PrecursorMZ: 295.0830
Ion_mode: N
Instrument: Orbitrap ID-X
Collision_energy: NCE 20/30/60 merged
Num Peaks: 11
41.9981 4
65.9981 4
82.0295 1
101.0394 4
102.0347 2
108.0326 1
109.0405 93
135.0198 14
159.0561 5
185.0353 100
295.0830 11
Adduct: [M-H]-
Formula: C15H12N4O3
Groups: amide; benzene ring; pyridine
Smiles: O=C(Cc1n[nH]c(=O)c2ccccc12)Nc1ccc[nH]c1=O
